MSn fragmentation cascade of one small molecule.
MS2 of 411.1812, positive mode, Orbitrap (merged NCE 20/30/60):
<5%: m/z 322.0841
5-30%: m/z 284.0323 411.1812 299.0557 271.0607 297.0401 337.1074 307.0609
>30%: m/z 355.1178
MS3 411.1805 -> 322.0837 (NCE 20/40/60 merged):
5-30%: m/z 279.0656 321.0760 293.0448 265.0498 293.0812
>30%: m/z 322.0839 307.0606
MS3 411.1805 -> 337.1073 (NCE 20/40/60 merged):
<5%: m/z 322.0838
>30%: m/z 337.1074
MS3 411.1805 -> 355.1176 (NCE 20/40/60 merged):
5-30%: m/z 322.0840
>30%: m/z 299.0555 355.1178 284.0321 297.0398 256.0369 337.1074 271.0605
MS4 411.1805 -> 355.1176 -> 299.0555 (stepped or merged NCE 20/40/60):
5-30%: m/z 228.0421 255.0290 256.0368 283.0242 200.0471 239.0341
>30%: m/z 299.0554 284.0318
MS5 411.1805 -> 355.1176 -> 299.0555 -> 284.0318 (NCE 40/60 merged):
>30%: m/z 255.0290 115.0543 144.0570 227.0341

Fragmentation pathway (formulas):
C24H27O6+ -(C5H13O)-> C19H14O5+
C24H27O6+ -(C4H10O)-> C20H17O5+
C24H27O6+ -(C4H8)-> C20H19O6+ -(C4H8)-> C16H11O6+ -(CH3)-> C15H8O6+
Which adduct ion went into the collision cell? [M+H]+. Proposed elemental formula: C24H26O6. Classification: Organoheterocyclic compounds > Benzopyrans > 1-benzopyrans. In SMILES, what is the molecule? c12c(O)cc(O)c(CC=C(C)C)c1oc1c(CC=C(C)C)c(OC)c(O)cc1c2=O. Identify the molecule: Cratoxyarborenone E. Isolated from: Cratoxylum sumatranum, Cratoxylum arborescens.
